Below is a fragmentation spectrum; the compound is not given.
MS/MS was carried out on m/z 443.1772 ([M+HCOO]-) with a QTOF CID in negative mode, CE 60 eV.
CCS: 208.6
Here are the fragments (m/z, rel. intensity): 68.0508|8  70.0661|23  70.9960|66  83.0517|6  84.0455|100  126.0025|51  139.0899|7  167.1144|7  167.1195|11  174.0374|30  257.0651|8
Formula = C21H26N4O2S
Smiles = Cc1nc(-c2ccccc2)sc1CNC(=O)N1CCCN(C(=O)C2CC2)CC1
